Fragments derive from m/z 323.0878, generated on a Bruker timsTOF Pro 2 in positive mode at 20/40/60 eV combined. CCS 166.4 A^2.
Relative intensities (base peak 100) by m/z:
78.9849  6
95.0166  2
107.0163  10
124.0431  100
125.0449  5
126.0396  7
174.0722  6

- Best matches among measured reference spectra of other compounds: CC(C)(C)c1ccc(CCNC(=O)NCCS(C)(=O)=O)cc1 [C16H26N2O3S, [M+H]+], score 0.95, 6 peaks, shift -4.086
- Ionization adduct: [M+H]+
- Formula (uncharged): C12H16F2N2O4S
- Which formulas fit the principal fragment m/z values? 174.0722 C8H10F2NO+, 124.0431 C3H10NO2S+, 107.0163 C3H7O2S+, 78.9849 CH3O2S+
- What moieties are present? sulfone, urea, benzene ring, aryl fluoride
- Structure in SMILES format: N(CCS(C)(=O)=O)C(=O)NCCOc1ccc(F)cc1F
